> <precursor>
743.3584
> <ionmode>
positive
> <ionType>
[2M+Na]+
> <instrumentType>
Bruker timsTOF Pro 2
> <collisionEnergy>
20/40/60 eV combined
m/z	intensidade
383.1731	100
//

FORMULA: C23H24N2O2
PRECURSOR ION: C46H48N4NaO4+
FRAGMENTS: 383.1731 C23H24N2NaO2+
